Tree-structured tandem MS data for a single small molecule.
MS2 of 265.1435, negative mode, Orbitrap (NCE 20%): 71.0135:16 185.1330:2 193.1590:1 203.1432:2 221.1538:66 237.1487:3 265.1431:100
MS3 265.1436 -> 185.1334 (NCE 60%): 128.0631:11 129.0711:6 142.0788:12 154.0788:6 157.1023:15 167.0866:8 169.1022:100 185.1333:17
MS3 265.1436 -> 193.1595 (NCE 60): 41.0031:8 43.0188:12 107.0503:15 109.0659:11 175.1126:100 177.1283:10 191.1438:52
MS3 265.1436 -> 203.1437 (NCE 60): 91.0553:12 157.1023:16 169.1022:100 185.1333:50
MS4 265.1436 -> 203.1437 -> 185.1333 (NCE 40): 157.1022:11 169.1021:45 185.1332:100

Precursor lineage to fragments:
C15H21O4- -(CH4O4)-> C14H17-
C15H21O4- -(C2O3)-> C13H21O-
C15H21O4- -(CH2O3)-> C14H19O- -(H2O)-> C14H17-
Adduct:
[M-H]-
So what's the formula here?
C15H22O4
Chemical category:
Organoheterocyclic compounds / Naphthofurans
Please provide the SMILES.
CC1(C)CCCC2(C)C1CC=C1C(=O)OC(O)C12O
What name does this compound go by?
1,9b-dihydroxy-6,6,9a-trimethyl-1,5,5a,7,8,9-hexahydrobenzo[e][2]benzofuran-3-one
Taxa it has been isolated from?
Warburgia ugandensis
